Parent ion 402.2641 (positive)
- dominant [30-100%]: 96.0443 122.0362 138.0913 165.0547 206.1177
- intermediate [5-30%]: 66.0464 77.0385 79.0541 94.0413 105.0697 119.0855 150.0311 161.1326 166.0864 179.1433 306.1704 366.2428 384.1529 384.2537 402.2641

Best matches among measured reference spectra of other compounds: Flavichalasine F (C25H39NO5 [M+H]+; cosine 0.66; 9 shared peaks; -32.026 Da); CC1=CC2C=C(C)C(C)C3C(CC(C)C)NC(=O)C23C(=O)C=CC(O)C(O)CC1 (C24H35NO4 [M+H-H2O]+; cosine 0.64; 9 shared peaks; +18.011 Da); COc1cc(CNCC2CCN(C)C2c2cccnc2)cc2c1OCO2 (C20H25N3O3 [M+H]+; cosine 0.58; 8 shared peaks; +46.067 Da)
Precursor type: [M+H-H2O]+
Exact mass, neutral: 419.2672
Anyone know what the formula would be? C24H37NO5
Annotated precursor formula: C24H36NO4+
What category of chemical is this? Aspochalasins
Anyone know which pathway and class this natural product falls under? Alkaloids; Pseudoalkaloids; Cytochalasan alkaloids
Moieties: lactam, ketone, alcohol
Write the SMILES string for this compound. CC1=CC2C=C(C)C(C)C3C(CC(C)C)NC(=O)C23C(=O)CC(O)C(O)C(O)CC1
Natural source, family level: Trichocomaceae
MS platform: Orbitrap ID-X, MSn scans merged into one pseudo-MS2
Energy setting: stepped or merged NCE 15/20/40/60
